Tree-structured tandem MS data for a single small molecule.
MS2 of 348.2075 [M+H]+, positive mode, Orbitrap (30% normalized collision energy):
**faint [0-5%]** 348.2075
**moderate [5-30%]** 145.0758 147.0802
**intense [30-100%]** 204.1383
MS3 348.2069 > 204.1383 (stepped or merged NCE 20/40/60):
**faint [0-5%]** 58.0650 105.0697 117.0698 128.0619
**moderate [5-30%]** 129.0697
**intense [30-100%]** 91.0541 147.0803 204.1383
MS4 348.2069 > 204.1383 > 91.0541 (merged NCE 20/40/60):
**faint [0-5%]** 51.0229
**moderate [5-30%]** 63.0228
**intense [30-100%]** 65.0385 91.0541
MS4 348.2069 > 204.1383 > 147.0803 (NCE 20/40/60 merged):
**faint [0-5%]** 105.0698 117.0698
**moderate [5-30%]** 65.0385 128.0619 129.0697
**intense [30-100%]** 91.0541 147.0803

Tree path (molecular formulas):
C22H26N3O+ -(C9H8N2)-> C13H18NO+ -(C6H11NO)-> C7H7+
C22H26N3O+ -(C9H8N2)-> C13H18NO+ -(C3H7N)-> C10H11O+
formula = C22H25N3O
smiles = C(=O)(CCCc1ccccc1)NCCCn1ccnc1-c1ccccc1
